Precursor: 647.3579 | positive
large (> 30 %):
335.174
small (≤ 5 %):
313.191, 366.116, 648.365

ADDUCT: [2M+Na]+
FORMULA: C19H24N2O2
FRAGMENTS: 335.174 C19H24N2NaO2+
INSTRUMENT: Bruker timsTOF Pro 2
COLLISION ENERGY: 20 eV
CCS: 261.1
